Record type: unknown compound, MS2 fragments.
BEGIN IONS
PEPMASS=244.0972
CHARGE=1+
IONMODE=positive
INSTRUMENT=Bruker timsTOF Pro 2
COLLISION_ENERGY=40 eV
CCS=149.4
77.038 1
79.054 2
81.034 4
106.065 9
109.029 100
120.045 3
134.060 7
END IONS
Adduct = [M+H]+
Formula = C14H13NO3
Smiles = Cc1ccoc1C(=O)N1CCOc2ccccc21
